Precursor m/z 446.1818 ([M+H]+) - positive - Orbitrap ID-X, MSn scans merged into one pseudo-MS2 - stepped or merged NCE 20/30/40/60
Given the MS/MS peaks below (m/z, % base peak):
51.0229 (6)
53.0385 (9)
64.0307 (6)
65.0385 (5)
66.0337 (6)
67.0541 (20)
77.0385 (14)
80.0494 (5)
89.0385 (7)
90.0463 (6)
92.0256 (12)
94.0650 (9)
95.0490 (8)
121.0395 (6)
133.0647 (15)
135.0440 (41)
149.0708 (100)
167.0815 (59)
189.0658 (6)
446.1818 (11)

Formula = C24H23N5O4
Smiles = COc1ccc(-c2nnc(COc3ccc(NC(=O)c4n[nH]c5c4CCCC5)cc3)o2)cc1
